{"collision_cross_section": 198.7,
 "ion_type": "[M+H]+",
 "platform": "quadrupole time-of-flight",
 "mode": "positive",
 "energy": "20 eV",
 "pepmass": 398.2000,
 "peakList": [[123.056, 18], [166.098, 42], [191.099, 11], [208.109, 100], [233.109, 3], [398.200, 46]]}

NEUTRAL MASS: 397.1914
PRECURSOR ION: C21H25FN5O2+
FRAGMENTS: 233.109 C13H14FN2O+; 208.109 C10H14N3O2+; 191.099 C11H12FN2+
FORMULA: C21H24FN5O2
RDBE: 12
GROUPS: amide, benzene ring, morpholine, pyrazole, aryl fluoride
SMILES: Cc1nn(-c2ccccc2F)c(C)c1C1COCCN1C(=O)c1cc(C)n(C)n1
